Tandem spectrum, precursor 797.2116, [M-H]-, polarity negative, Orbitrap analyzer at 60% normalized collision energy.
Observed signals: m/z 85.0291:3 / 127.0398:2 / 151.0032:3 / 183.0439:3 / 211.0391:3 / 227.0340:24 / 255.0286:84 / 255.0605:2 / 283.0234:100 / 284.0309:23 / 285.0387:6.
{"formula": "C35H42O21", "smiles": "CC(=O)OCC1OC(Oc2c(-c3ccc(O)cc3)oc3cc(OC4OC(CO)C(O)C(O)C4O)cc(O)c3c2=O)C(OC2OC(C)C(O)C(O)C2O)C(O)C1O"}
